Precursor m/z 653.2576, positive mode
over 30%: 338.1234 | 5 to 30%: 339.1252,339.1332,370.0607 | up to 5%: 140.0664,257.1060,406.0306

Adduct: [2M+Na]+
neutral_monoisotopic_mass: 315.1331
Determine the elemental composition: C15H17N5O3
Which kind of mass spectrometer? Bruker timsTOF Pro 2
Energy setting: 40 eV
Collision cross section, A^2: 224.0
